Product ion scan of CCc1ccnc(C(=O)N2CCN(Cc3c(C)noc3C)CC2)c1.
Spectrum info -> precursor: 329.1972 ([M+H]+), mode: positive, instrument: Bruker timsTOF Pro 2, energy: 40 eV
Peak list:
DOMINANT: m/z 68.050 110.060 177.103
INTERMEDIATE: m/z 106.066 133.076 134.061 202.134 220.145
MINOR: m/z 84.069 173.108 203.118
Collision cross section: 179.9
